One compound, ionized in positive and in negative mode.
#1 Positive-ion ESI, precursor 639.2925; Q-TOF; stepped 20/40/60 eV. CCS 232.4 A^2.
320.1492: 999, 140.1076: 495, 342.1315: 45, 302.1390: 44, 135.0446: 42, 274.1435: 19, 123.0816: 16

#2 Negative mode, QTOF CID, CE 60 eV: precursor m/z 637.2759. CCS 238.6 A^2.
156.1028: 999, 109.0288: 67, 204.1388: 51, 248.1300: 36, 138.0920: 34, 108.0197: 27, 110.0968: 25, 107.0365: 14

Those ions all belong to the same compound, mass 319.1426 from 639.2925 as [2M+H]+, 319.1416 from 637.2759 as [2M-H]-.
FORMULA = C17H21NO5
FRAGMENTS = from the [2M-H]- precursor, 248.1300 C14H18NO3-, 204.1388 C13H18NO-, 156.1028 C8H14NO2-, 138.0920 C8H12NO-, 109.0288 C6H5O2-
SMILES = O=C(O)CCC1CCCCN1C(=O)C1COc2ccccc2O1
